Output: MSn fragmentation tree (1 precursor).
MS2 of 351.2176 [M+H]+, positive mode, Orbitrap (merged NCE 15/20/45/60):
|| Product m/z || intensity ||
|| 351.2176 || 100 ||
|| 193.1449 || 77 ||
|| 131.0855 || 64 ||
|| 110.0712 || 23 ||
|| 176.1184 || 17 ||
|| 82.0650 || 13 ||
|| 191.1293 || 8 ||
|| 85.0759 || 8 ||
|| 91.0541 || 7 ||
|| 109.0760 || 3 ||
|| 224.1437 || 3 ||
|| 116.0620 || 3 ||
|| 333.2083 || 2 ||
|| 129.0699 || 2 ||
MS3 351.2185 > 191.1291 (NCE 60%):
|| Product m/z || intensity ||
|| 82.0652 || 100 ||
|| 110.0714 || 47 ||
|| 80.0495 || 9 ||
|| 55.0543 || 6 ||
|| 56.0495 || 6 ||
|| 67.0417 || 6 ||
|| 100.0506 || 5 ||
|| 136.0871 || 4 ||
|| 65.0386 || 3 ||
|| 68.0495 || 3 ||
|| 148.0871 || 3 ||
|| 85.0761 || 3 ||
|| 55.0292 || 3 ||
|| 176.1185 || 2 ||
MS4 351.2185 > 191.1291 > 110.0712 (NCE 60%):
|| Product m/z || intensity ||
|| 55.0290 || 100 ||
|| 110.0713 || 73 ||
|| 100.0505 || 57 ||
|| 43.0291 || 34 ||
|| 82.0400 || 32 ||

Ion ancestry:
C21H27N4O+ -(C11H12O)-> C10H15N4+ -(C5H7N)-> C5H8N3+
- What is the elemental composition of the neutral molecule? C21H26N4O
- Write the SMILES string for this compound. O=C(Cc1ccc2c(c1)CCC2)N1CCC(c2nnc3n2CCC3)CC1
